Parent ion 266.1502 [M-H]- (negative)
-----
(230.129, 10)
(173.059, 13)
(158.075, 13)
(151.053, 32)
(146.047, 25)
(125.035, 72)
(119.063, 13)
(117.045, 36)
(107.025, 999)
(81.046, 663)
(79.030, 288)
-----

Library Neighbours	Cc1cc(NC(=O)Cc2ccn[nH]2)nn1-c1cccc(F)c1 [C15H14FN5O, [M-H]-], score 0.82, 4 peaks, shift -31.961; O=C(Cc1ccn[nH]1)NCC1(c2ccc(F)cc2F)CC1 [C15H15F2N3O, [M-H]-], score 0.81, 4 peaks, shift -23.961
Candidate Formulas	C11H23F2N3S (-2.2 ppm), C13H21N3O3 (-3.1 ppm), C9H25N5S2 (+8.8 ppm); 11 CHNOPSFCl formulas within 10 ppm
Formula	C13H21N3O3
Fragments	107.025 C5H3N2O-; 81.046 C4H5N2-; 79.030 C4H3N2-
Groups	amide, methoxy, morpholine, pyrazole
Smiles	C1(COC)CN(C(=O)Cc2ccn[nH]2)CC(C)(C)O1
Name	1-[6-(methoxymethyl)-2,2-dimethylmorpholin-4-yl]-2-(1H-pyrazol-5-yl)ethan-1-one
Instrument	Bruker timsTOF Pro 2
Collision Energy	40 eV
Ccs	160.8
